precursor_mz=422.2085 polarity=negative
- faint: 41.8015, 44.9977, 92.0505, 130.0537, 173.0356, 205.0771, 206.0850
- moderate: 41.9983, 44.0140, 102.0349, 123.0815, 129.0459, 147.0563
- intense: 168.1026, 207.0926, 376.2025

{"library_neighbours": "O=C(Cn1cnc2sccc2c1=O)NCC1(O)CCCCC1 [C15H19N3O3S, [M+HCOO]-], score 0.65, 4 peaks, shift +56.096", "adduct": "[M+HCOO]-", "candidate_formulas": "C23H27N3O2 (-0.1 ppm), C15H29ClFN7O (-0.8 ppm), C16H27N9S (-1.9 ppm), C21H32NO3P (-4.5 ppm); 23 CHNOPSFCl formulas within 5 ppm", "formula": "C23H27N3O2", "fragments": "376.2025 C23H26N3O2-; 207.0926 C14H11N2-; 168.1026 C9H14NO2-; 129.0459 C8H5N2-; 123.0815 C8H11O-; 102.0349 C7H4N-; 44.0140 CH2NO-; 41.9983 CNO-", "groups": "amide, alcohol, benzene ring, imidazole", "smiles": "c1ccc2ncn(C(C(=O)NC3CCCCCC3CO)c3ccccc3)c2c1", "instrument": "Orbitrap ID-X, MSn scans merged into one pseudo-MS2", "collision_energy": "stepped or merged NCE 15/20/40/60"}
